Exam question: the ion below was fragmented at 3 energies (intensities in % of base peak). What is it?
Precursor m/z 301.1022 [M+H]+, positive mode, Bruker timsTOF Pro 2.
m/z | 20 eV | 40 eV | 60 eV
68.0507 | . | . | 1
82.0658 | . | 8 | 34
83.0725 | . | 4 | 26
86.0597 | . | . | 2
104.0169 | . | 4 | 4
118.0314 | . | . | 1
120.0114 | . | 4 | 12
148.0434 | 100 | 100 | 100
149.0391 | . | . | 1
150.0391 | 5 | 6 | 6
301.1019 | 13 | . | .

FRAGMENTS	148.0434 C5H10NO2S+; 120.0114 C3H6NO2S+; 83.0725 C5H9N+; 82.0658 C5H8N+
FORMULA	C13H17FN2O3S
SMILES	Cc1ccc(NC(=O)CN2CCS(=O)(=O)CC2)cc1F
